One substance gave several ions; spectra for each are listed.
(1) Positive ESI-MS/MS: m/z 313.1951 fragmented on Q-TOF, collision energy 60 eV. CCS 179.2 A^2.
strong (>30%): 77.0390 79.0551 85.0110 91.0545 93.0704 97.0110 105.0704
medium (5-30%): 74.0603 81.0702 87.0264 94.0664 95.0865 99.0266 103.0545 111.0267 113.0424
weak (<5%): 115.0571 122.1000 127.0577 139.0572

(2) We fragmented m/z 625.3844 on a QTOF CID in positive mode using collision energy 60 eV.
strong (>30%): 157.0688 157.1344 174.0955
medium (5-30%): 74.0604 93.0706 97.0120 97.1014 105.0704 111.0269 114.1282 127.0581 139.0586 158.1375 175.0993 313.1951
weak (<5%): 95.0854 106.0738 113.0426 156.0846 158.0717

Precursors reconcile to 312.1878 from 313.1951 as [M+H]+; 312.1886 from 625.3844 as [2M+H]+.
Formula: C16H28N2O2S
Fragments: from the [2M+H]+ precursor, 174.0955 C8H16NOS+, 157.1344 C8H17N2O+, 157.0688 C8H13OS+, 139.0586 C8H11S+, 127.0581 C7H11S+
Name: 3-[(1-ethylcyclobutyl)methyl]-1-{6-oxa-2-thiaspiro[4.5]decan-9-yl}urea
Smiles: CCC1(CNC(=O)NC2CCOC3(CCSC3)C2)CCC1
